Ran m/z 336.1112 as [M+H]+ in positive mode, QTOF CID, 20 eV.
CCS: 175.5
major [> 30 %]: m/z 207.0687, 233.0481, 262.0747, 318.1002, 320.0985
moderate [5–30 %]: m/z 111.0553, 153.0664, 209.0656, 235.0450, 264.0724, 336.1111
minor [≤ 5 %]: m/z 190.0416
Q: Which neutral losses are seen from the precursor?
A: H2O (water) to 318.1002; C3H6O2 (C3H6O2 (methyl acetate or propionic acid)) to 262.0747
Q: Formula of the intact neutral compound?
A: C16H18ClN3O3
Q: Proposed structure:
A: CC(CNC(=O)N1CCn2c(cc3ccc(Cl)cc32)C1)C(=O)O
